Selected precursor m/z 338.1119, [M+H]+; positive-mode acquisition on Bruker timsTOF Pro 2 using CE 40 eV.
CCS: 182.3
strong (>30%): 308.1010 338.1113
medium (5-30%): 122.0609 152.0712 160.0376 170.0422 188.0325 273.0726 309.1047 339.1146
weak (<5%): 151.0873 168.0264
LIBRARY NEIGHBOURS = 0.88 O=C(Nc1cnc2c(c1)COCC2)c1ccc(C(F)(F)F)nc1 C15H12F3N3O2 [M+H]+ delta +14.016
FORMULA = C16H14F3N3O2
FRAGMENTS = 308.1010 C15H13F3N3O+; 188.0325 C8H5F3NO+; 160.0376 C7H5F3N+
GROUPS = amide, pyridine, trifluoromethyl
SMILES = Cc1ncc(C(F)(F)F)cc1C(=O)Nc1cnc2c(c1)COCC2
NAME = 2-methyl-N-{5H,7H,8H-pyrano[4,3-b]pyridin-3-yl}-5-(trifluoromethyl)pyridine-3-carboxamide
